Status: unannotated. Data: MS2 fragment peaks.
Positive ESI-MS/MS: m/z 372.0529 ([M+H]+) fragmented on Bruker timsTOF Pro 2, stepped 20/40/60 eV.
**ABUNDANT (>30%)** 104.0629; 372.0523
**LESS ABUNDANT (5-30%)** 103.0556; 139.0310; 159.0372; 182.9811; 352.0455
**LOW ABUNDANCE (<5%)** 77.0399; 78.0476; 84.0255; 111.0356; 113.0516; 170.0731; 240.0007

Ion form [M+H]+; neutral M computed as 372.0529 - 1.0073 = 371.0456.
Allowing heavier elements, C15H16BrF2N3O fits at +3.1 ppm (RDBE 8).
Interpretation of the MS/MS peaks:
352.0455 C15H16BrFN3O+, loss of hydrogen fluoride (FH)
159.0372 C6H5F2N2O+, loss of C9H12BrN
139.0310 C6H4FN2O+, loss of C9H13BrFN
The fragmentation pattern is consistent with c1cnn(CC(F)F)c1C(=O)N(C)CCc1cccc(Br)c1, formula C15H16BrF2N3O.
